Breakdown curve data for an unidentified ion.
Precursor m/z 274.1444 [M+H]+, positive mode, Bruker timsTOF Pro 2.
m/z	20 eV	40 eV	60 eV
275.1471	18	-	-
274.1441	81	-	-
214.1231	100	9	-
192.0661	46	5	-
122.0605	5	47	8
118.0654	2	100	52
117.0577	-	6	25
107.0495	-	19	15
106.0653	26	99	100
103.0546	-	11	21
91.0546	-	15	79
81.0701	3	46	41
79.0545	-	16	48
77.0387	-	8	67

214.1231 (C14H16NO+) rules the low-energy spectrum, and 106.0653 (C7H8N+) rules the high-energy one.
What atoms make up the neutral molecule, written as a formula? C16H19NO3. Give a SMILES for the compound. O=C(O)CCc1ccc(NC(=O)C2CC=CCC2)cc1.
